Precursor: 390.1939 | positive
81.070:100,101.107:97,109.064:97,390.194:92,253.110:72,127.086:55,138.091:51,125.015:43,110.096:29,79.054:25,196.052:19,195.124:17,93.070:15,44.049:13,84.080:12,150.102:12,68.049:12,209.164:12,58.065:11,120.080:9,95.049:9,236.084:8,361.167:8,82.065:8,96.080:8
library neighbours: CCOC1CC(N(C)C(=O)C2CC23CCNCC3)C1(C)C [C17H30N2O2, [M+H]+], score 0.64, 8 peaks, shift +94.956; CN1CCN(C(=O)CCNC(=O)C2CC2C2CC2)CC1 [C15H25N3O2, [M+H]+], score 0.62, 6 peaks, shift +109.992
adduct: [M+H]+
neutral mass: 389.1870
candidate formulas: C21H28ClN3O2 (-1.0 ppm), C12H32N5O5PS (+1.1 ppm), C22H31NOS2 (+4.9 ppm); 37 CHNOPSFCl formulas within 5 ppm
formula: C21H28ClN3O2
fragments: 253.110 C13H18ClN2O+, 138.091 C8H12NO+, 127.086 C6H11N2O+, 125.015 C7H6Cl+, 110.096 C7H12N+, 109.064 C7H9O+, 101.107 C5H13N2+, 81.070 C6H9+
smiles: CC1CN(C(=O)C2CC23CCNCC3)CCN1C(=O)Cc1cccc(Cl)c1
name: 1-(4-{6-azaspiro[2.5]octane-1-carbonyl}-2-methylpiperazin-1-yl)-2-(3-chlorophenyl)ethan-1-one
instrument: Orbitrap ID-X
collision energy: NCE 20/45/60 merged
